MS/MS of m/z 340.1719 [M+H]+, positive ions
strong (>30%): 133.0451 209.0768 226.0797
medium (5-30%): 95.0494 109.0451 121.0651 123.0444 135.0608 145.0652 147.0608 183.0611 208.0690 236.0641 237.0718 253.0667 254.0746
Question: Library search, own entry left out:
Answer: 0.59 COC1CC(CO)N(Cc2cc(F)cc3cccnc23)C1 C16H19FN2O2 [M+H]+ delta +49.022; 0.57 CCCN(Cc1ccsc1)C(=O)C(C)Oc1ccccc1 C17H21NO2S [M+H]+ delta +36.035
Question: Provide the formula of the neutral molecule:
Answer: C21H22FNO2
Question: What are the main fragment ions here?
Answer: 226.0797 C15H11FO+, 209.0768 C15H10F+, 208.0690 C15H9F+, 183.0611 C13H8F+, 133.0451 C9H6F+, 123.0444 C7H7O2+, 121.0651 C8H9O+, 109.0451 C7H6F+
Question: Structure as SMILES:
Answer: COc1ccc2c(c1)C(c1ccc(F)cc1)=C(CN1CCCC1)CO2
Question: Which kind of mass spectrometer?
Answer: Orbitrap ID-X
Question: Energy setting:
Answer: 60% (normalized)
